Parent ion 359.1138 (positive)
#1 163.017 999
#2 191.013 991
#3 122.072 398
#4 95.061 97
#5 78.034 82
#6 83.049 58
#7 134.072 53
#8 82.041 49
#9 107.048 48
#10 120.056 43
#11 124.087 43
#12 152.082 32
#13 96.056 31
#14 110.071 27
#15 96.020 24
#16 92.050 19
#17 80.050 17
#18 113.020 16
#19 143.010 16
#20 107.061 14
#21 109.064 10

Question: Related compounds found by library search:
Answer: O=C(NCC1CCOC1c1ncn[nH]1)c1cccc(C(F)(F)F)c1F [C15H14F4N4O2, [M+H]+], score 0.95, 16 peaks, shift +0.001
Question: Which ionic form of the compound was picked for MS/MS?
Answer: [M+H]+
Question: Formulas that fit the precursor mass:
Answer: C16H18F3N2O2P (+2.0 ppm), C13H20ClN6O2P (-2.4 ppm), C15H14F4N4O2 (+3.4 ppm), C13H27O5PS2 (+7.7 ppm), C8H19F5N6S2 (+9.1 ppm); 108 CHNOPSFCl formulas within 10 ppm
Question: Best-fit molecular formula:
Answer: C15H14F4N4O2
Question: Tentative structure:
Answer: O=C(NCC1CCOC1c1ncn[nH]1)c1ccc(F)c(C(F)(F)F)c1
Question: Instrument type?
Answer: Bruker timsTOF Pro 2
Question: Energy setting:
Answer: 60 eV
Question: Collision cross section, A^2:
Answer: 179.9
